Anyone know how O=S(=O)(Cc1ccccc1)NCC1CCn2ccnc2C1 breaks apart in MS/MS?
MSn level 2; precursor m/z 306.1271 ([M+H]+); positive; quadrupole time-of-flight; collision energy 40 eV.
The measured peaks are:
83.0615 (19), 91.0554 (39), 121.0769 (100), 135.0922 (5), 150.1034 (3), 151.1110 (5), 198.0703 (13), 225.1394 (5), 242.1662 (9), 306.1287 (8)
CCS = 166.1
